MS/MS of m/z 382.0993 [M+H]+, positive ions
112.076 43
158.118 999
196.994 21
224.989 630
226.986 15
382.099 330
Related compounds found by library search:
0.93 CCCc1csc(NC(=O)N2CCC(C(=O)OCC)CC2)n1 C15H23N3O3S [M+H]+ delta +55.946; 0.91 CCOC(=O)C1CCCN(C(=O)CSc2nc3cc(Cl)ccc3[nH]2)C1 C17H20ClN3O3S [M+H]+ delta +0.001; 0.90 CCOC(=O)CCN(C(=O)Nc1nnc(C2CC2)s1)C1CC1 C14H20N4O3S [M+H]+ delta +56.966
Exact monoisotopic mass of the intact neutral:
381.0914
Formula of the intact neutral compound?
C17H20ClN3O3S
What's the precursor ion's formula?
C17H21ClN3O3S+
What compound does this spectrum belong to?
ethyl 1-{2-[(6-chloro-1H-1,3-benzodiazol-2-yl)sulfanyl]acetyl}piperidine-4-carboxylate
Deduced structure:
CCOC(=O)C1CCN(C(=O)CSc2nc3ccc(Cl)cc3[nH]2)CC1
Which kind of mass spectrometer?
Bruker timsTOF Pro 2
CE:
20 eV
Collision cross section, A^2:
195.3
